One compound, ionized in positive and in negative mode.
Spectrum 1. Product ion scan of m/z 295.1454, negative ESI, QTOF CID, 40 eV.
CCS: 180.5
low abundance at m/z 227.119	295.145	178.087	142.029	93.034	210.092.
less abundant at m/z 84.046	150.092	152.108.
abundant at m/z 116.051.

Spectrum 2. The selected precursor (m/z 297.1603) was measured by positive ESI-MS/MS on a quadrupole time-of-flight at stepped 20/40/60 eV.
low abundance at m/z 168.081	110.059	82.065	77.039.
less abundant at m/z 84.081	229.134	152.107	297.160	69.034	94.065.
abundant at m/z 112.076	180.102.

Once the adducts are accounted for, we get 296.1527 from 295.1454 as [M-H]-, 296.1530 from 297.1603 as [M+H]+.
formula	C18H20N2O2
fragments	from the [M+H]+ precursor, 229.134 C14H17N2O+, 180.102 C10H14NO2+, 152.107 C9H14NO+, 112.076 C6H10NO+, 84.081 C5H10N+
smiles	C#Cc1cccc(NC(=O)C2CCN(C(=O)C3CC3)CC2)c1
name	1-cyclopropanecarbonyl-N-(3-ethynylphenyl)piperidine-4-carboxamide
